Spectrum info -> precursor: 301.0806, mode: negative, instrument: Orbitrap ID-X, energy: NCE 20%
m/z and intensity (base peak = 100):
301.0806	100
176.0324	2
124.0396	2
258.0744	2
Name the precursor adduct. [M-H]-
What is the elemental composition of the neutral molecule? C13H13F3N2O3
Any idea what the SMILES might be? O=C1CCCC(C(=O)Nc2ccc(OC(F)F)c(F)c2)N1
